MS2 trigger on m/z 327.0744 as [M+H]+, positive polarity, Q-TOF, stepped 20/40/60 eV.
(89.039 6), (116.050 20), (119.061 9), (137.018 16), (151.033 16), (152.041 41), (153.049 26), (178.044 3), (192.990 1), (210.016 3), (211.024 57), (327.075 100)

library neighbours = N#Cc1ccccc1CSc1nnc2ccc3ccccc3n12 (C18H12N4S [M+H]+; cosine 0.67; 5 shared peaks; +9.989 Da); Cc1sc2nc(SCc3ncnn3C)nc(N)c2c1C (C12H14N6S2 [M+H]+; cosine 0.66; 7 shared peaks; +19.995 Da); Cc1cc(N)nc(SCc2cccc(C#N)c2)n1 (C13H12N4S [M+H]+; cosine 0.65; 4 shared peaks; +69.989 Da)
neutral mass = 326.0660
formula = C16H14N4S2
fragments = 211.024 C8H9N3S2+; 116.050 C8H6N+; 89.039 C7H5+
groups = nitrile, thioether, benzene ring, thiophene, pyrimidine
smiles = Cc1sc2nc(SCc3ccc(C#N)cc3)nc(N)c2c1C
name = 4-[({4-amino-5,6-dimethylthieno[2,3-d]pyrimidin-2-yl}sulfanyl)methyl]benzonitrile
